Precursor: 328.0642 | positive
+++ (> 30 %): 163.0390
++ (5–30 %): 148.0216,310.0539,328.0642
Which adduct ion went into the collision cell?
[M+H]+
Q: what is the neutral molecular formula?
C17H13NO4S
Annotated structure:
O=C(OCc1nc2ccccc2s1)c1ccc2c(c1)OCCO2
Which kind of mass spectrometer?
Orbitrap ID-X
Which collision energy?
NCE 15
